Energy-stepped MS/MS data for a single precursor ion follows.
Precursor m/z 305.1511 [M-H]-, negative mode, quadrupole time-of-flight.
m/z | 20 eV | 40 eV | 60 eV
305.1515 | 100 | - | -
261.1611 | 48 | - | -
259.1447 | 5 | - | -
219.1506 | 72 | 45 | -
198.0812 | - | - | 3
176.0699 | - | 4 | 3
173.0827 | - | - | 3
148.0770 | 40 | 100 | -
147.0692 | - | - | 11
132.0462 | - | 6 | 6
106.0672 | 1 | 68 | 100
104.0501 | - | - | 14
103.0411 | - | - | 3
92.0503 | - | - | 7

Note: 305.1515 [C16H21N2O4-] is the top peak at low CE, replaced by 106.0672 [C7H8N-] once the energy is high.
For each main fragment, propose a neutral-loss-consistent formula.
261.1611 C15H21N2O2-; 219.1506 C13H19N2O-; 148.0770 C9H10NO-; 147.0692 C9H9NO-; 106.0672 C7H8N-; 104.0501 C7H6N-
From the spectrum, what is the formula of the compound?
C16H22N2O4
What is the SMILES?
CCCCC(NC(=O)c1cc(NC(C)=O)ccc1C)C(=O)O
